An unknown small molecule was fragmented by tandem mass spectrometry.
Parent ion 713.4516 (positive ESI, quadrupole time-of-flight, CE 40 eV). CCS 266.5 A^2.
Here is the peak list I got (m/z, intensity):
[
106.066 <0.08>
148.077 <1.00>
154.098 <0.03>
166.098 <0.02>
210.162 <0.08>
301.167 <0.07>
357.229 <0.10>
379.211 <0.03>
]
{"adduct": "[2M+H]+", "formula": "C20H28N4O2", "smiles": "CC(=O)Nc1ccc(CNC(=O)c2cc(C(C)C)n(C(C)(C)C)n2)cc1", "name": "1-tert-butyl-N-[(4-acetamidophenyl)methyl]-5-(propan-2-yl)-1H-pyrazole-3-carboxamide"}
